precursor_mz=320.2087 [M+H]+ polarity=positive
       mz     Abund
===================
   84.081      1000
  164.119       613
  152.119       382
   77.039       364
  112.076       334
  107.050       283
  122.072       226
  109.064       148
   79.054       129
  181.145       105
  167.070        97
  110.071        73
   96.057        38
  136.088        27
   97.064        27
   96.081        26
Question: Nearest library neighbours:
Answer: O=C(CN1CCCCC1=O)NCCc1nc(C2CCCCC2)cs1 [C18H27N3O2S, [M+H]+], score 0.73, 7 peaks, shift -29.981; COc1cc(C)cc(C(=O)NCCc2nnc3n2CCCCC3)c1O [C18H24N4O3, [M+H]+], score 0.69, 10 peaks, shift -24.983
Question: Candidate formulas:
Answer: C16H25N5O2 (+1.9 ppm), C11H25F4N5O (+6.0 ppm), C14H24F3N5 (+9.5 ppm); 11 CHNOPSFCl formulas within 10 ppm
Question: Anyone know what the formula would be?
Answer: C16H25N5O2
Question: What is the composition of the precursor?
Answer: C16H26N5O2+
Question: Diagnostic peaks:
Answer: 84.081 = tetrahydropyridinium (piperidine type)
Question: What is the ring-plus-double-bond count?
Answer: 7
Question: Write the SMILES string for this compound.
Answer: O=C(CN1CCCCC1=O)NCCc1nnc2n1CCCCC2
Question: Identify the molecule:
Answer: 2-(2-oxopiperidin-1-yl)-N-(2-{5H,6H,7H,8H,9H-[1,2,4]triazolo[4,3-a]azepin-3-yl}ethyl)acetamide
Question: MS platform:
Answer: Bruker timsTOF Pro 2
Question: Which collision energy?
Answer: 60 eV
Question: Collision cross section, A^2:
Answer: 171.6
